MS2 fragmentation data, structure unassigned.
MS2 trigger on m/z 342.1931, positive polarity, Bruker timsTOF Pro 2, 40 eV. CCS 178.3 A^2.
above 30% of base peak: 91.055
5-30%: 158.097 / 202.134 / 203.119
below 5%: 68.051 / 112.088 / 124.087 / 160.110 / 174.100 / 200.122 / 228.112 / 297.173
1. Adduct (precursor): [M+H]+
2. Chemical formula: C18H23N5O2
3. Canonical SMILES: CCn1nccc1NC(=O)C1CCC(C(N)=O)N1Cc1ccccc1
